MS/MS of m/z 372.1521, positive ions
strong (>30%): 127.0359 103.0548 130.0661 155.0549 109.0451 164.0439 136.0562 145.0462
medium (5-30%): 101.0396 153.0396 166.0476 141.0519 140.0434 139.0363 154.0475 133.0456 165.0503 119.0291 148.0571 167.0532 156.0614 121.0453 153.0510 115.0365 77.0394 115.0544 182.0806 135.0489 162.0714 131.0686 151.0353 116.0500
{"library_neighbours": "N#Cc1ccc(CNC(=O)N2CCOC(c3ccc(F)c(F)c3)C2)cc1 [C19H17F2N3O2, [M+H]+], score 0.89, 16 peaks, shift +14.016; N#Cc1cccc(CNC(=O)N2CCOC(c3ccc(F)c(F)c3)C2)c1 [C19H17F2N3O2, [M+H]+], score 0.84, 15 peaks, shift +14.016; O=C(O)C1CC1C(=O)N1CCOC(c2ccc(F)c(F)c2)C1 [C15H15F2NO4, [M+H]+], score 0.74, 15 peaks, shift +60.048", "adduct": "[M+H]+", "formula": "C20H19F2N3O2", "groups": "nitrile, urea, benzene ring, morpholine, aryl fluoride", "smiles": "CC(NC(=O)N1CCOC(c2ccc(F)c(F)c2)C1)c1cccc(C#N)c1", "instrument": "Bruker timsTOF Pro 2", "collision_energy": "60 eV", "ccs": "191.8"}
